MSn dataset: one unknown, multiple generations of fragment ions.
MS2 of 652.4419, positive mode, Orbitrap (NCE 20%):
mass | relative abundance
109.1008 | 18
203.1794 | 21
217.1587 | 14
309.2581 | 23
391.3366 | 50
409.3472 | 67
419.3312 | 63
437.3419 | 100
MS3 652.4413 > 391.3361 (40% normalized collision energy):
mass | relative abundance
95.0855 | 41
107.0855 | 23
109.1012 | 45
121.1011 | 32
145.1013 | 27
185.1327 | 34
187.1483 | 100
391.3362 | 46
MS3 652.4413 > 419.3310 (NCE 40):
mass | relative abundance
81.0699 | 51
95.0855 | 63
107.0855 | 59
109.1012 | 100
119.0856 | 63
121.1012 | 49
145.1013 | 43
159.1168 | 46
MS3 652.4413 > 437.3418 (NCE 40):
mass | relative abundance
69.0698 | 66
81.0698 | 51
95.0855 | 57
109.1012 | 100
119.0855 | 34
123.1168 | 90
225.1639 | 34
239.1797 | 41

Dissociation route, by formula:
C36H62NO9+ -(C7H19NO9)-> C29H43+
C36H62NO9+ -(C6H19NO8)-> C30H43O+
C36H62NO9+ -(C6H17NO7)-> C30H45O2+
- Which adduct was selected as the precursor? [M+NH4]+
- What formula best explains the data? C36H58O9
- npclassifier: Terpenoids; Triterpenoids; Cucurbitane triterpenoids
- Propose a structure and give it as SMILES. CC(CC=CC(C)(C)O)C1CCC2(C)C3C(OC4OC(CO)C(O)C(O)C4O)C=C4C(CCC(O)C4(C)C)C3(C=O)CCC12C
- Identity: Momordicoside L
